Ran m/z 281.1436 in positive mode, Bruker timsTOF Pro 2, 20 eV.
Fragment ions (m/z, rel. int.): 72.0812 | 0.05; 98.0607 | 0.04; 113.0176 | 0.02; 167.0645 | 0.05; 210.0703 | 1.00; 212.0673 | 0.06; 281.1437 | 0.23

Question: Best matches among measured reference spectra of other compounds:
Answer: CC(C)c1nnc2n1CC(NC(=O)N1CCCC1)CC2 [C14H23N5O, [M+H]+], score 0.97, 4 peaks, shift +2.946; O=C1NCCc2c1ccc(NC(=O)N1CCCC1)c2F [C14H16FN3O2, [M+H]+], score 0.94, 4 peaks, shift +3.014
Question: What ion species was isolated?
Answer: [M+H]+
Question: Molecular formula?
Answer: C13H20N4OS
Question: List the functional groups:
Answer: urea; piperidine; thiazole
Question: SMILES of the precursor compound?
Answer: CN(C(=O)NC1CCN(c2nccs2)CC1)C1CC1
Question: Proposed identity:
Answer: 3-cyclopropyl-3-methyl-1-[1-(1,3-thiazol-2-yl)piperidin-4-yl]urea
